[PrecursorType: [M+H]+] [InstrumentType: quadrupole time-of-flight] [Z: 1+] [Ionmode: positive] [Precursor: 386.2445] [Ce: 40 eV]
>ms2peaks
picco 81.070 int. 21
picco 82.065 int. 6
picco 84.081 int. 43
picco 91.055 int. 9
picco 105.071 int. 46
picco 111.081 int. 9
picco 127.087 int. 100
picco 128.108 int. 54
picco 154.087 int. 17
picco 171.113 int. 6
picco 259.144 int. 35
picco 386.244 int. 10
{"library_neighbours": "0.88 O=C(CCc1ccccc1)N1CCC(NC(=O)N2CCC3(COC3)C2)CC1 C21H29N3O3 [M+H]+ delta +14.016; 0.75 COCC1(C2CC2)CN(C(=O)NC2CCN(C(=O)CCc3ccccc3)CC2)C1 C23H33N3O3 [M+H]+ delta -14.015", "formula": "C22H31N3O3", "diagnostic_ions": "91.055 = benzyl/tropylium, 84.081 = tetrahydropyridinium (piperidine type)", "smiles": "O=C(CCc1ccccc1)N1CCC(NC(=O)N2CC3(CCOCC3)C2)CC1"}
